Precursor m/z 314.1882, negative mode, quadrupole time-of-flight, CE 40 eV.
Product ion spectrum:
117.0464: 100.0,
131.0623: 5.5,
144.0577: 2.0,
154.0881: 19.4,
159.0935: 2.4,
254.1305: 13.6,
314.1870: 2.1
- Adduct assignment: [M-H]-
- MolecularFormula: C18H25N3O2
- Common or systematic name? rac-(1R,3S)-3-{[(1-propyl-1H-1,3-benzodiazol-2-yl)methyl]amino}cyclohexane-1-carboxylic acid
- Give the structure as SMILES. n1(CCC)c(CNC2CCCC(C(=O)O)C2)nc2ccccc21
